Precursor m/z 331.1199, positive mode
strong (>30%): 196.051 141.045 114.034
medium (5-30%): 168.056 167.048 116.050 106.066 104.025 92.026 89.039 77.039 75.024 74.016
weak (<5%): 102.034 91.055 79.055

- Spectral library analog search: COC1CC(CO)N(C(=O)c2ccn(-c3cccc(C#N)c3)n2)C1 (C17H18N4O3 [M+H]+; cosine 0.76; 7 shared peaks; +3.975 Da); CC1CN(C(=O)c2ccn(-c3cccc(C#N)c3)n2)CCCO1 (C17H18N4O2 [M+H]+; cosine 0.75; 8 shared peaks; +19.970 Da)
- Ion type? [M+H]+
- Which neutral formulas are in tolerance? C19H14N4O2 (+2.9 ppm), C9H21ClFN6O2P (-3.0 ppm), C13H16F2N4O4 (-4.1 ppm), C10H22N2O8S (+8.9 ppm); 63 CHNOPSFCl formulas within 10 ppm
- Formula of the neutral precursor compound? C19H14N4O2
- What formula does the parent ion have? C19H15N4O2+
- What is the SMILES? Cc1ccc(NC(=O)c2cccc(Oc3cnc(C#N)cn3)c2)cc1
- Instrument: Bruker timsTOF Pro 2
- Energy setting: 60 eV
- CCS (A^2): 190.1
